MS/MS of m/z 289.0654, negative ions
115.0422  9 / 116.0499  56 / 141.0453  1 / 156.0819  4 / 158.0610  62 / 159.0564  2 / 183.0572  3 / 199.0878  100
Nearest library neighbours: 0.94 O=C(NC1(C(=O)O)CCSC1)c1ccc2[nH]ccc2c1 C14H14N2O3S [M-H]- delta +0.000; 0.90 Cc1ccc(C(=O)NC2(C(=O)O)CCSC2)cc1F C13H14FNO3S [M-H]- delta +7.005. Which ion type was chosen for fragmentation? [M-H]-. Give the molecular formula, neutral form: C14H14N2O3S. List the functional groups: carboxylic acid, amide, thioether, benzene ring, indole. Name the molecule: 3-(1H-indole-4-amido)thiolane-3-carboxylic acid. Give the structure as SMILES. O=C(NC1(C(=O)O)CCSC1)c1cccc2[nH]ccc12. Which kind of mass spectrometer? Bruker timsTOF Pro 2. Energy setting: 40 eV. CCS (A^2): 180.5.
